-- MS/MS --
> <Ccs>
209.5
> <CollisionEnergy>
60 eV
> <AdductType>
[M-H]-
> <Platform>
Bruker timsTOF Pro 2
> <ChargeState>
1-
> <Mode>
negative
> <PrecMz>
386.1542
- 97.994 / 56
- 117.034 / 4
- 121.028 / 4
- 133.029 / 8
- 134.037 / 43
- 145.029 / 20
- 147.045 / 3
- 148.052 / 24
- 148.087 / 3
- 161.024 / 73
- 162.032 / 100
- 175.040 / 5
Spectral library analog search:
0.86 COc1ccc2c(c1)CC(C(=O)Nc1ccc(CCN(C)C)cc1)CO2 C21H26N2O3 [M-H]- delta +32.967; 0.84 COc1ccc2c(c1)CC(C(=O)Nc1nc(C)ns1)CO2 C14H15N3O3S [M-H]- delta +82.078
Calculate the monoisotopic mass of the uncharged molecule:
387.1617
Candidate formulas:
C20H25N3O3S (-0.5 ppm), C13H28ClFN5O3P (+3.2 ppm), C13H30N3O6PS (+5.6 ppm), C14H31FN3O2PS2 (+9.1 ppm), C11H21F4N9S (+9.8 ppm); 96 CHNOPSFCl formulas within 10 ppm
Composition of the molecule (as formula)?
C20H25N3O3S
Canonical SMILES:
CCOc1ccc2c(c1)CC(C(=O)Nc1ncc(C3CCNCC3)s1)CO2
Name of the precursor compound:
6-ethoxy-N-[5-(piperidin-4-yl)-1,3-thiazol-2-yl]-3,4-dihydro-2H-1-benzopyran-3-carboxamide
